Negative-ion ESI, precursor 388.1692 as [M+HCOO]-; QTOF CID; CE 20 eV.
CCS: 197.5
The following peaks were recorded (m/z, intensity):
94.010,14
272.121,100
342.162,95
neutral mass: 343.1707
precursor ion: C17H24F2N3O5-
fragments: 342.162 C16H22F2N3O3-, 272.121 C12H16F2N3O2-
neutral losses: CH2O2 (formic acid from the adduct) to 342.162
formula: C16H23F2N3O3
rdbe: 6
groups: amide; alcohol; piperidine; pyrazole
name: 2,2-difluoro-2-(1-hydroxycyclobutyl)-1-{4-[1-(2-hydroxyethyl)-1H-pyrazol-5-yl]piperidin-1-yl}ethan-1-one
smiles: O=C(N1CCC(c2ccnn2CCO)CC1)C(F)(F)C1(O)CCC1
